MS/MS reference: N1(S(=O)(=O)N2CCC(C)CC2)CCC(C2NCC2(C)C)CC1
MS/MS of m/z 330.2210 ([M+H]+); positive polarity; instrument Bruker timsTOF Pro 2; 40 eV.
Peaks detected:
- intense: 82.065 / 98.097 / 100.112 / 138.128 / 191.085 / 231.116 / 301.194
- moderate: 95.086 / 124.112 / 140.143 / 152.144 / 245.132
